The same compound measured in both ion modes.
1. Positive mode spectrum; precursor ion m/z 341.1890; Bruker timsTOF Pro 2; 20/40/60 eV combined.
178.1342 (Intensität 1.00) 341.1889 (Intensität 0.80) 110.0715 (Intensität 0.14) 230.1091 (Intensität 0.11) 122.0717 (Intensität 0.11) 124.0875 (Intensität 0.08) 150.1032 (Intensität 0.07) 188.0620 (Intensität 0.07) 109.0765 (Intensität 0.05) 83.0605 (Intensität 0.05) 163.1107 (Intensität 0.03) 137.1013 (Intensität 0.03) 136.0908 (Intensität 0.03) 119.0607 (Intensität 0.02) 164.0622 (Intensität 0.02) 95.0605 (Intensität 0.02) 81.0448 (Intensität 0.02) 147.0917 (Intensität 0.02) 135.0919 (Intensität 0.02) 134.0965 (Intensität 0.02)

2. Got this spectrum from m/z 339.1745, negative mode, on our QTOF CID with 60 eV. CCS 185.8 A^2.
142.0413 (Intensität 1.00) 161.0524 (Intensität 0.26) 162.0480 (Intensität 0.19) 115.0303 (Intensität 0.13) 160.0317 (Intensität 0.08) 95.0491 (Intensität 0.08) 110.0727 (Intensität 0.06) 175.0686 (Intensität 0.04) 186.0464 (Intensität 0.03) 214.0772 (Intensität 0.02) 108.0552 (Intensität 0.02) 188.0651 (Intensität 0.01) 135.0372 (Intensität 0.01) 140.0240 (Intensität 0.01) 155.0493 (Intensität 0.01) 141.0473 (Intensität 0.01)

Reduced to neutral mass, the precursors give 340.1817 from 341.1890 as [M+H]+, 340.1818 from 339.1745 as [M-H]-.
- Predicted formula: C18H21FN6
- Fragmentation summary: from the [M-H]- precursor, 162.0480 C8H5FN3-, 161.0524 C9H6FN2-, 160.0317 C8H3FN3-, 142.0413 C8H4N3-, 95.0491 C4H5N3-
- Resolved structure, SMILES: Cc1cc(N2CCCC(Nc3ncnc4c(F)cccc34)C2)n(C)n1
